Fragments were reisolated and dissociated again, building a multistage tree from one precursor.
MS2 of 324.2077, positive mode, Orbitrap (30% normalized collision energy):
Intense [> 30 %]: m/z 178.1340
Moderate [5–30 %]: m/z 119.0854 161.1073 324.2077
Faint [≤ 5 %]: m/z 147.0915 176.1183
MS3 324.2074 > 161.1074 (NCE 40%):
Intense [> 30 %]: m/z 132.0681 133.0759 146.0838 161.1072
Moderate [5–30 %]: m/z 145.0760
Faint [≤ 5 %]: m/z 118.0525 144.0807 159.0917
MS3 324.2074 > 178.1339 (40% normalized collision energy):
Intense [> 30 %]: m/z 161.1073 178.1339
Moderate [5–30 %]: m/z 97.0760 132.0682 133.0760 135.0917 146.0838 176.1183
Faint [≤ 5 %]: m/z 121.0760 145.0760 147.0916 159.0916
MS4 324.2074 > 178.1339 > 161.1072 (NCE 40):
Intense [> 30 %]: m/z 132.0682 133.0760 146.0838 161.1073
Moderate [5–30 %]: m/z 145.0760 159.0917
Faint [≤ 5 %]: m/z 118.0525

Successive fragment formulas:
C20H26N3O+ -(C10H13NO)-> C10H13N2+
C20H26N3O+ -(C10H10O)-> C10H16N3+ -(H3N)-> C10H13N2+
ADDUCT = [M+H]+
FORMULA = C20H25N3O
SMILES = Cc1ccnc(C2CCN(C(=O)Cc3ccc(CC)cc3)CC2)n1
NAME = 2-(4-ethylphenyl)-1-[4-(4-methylpyrimidin-2-yl)piperidin-1-yl]ethan-1-one
